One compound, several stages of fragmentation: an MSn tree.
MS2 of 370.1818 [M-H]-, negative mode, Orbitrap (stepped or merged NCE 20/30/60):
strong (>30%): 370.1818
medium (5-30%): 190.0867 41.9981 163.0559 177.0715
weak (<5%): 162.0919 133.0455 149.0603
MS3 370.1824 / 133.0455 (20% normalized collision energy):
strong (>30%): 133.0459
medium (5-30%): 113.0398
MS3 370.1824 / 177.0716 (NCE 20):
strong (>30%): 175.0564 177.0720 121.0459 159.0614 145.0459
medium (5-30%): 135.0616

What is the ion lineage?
C22H25FNO3-, minus C13H19NO3 gives C9H6F-
C22H25FNO3-, minus C11H15NO2 gives C11H10FO-
FORMULA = C22H26FNO3
SMILES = Cc1cc(C)cc(C(O)CNC(=O)C2(c3ccc(F)cc3)CCOCC2)c1
